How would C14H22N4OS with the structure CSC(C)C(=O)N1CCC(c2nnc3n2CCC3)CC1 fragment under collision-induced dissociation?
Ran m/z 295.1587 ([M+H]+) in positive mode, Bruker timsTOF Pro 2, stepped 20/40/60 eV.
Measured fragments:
295.1594  100 | 193.1454  80 | 136.0875  21 | 75.0268  14 | 110.0716  13 | 176.1185  10 | 82.0657  7 | 277.1483  6
CCS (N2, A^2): 165.2
